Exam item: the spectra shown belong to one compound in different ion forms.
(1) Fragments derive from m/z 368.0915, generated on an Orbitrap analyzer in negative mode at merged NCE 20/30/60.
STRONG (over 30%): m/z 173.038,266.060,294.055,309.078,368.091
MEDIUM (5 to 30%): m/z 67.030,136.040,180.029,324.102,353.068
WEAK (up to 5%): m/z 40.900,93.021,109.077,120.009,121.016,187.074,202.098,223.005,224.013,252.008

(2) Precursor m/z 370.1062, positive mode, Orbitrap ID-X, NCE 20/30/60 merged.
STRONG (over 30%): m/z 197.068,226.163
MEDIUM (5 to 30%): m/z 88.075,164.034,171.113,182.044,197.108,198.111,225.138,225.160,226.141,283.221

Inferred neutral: 369.0988 from 368.0915 as [M-H]-, 369.0989 from 370.1062 as [M+H]+
- Write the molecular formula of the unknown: C15H19N3O6S
- Assign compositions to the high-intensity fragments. from the [M-H]- precursor, 294.055 C12H12N3O4S-, 266.060 C11H12N3O3S-, 180.029 C8H6NO4-, 173.038 C6H9N2O2S-, 67.030 C3H3N2-
- Tentative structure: COc1cc(C(=O)O)cc(NS(=O)(=O)c2cnn(C(C)C)c2)c1OC
